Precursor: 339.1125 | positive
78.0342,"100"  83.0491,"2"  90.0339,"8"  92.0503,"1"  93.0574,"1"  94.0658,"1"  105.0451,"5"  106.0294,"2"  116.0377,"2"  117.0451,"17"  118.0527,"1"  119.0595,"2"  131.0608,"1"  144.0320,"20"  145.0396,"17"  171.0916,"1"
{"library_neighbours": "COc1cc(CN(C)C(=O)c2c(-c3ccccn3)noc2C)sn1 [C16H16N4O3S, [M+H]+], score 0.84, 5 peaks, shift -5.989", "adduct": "[M+H]+", "formula": "C14H18N4O4S", "rdbe": "8", "smiles": "CC1(CNC(=O)c2nc(S(N)(=O)=O)c3ccccn23)CCOC1", "instrument": "Bruker timsTOF Pro 2", "collision_energy": "60 eV", "ccs": "240.9"}
